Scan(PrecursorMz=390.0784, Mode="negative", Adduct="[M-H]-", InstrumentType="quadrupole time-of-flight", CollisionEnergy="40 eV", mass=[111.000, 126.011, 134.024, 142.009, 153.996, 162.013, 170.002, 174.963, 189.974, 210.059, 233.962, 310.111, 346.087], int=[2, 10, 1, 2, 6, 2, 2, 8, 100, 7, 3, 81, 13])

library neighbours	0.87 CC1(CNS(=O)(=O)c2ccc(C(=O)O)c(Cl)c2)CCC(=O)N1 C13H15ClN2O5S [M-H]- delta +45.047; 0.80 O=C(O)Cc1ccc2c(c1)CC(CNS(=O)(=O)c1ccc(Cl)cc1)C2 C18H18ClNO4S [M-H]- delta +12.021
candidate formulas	C16H22ClNO6S (+0.1 ppm), C15H22NO7PS (+0.6 ppm), C12H15F2N7O4S (-4.5 ppm), C18H10FN7O3 (+7.1 ppm); 161 CHNOPSFCl formulas within 10 ppm
formula	C16H22ClNO6S
smiles	CC(C)(CNS(=O)(=O)c1ccc(C(=O)O)c(Cl)c1)C1(O)CCOCC1
